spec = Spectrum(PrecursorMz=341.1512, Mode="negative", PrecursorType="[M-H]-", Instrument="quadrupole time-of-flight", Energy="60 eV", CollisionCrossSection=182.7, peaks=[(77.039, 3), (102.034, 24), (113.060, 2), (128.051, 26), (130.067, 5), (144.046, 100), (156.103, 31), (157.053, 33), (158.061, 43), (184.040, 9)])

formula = C19H22N2O4
smiles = CC(C)C1(C(=O)O)CCN(C(=O)Cn2ccc(=O)c3ccccc32)C1
